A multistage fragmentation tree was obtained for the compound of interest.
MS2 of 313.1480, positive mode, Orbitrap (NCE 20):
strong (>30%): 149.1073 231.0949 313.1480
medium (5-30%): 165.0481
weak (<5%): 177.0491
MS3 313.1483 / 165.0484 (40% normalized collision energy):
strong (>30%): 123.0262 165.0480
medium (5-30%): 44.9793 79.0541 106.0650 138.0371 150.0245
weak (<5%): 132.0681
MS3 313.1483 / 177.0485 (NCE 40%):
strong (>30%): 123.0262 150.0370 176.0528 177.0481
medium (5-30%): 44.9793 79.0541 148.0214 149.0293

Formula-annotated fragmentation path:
C17H21N4S+, minus C9H12N2 gives C8H9N2S+
C17H21N4S+, minus C8H12N2 gives C9H9N2S+
adduct	[M+H]+
formula	C17H20N4S
smiles	n1c(N2CCCCC2c2cnn(C)c2)sc2cccc(C)c12
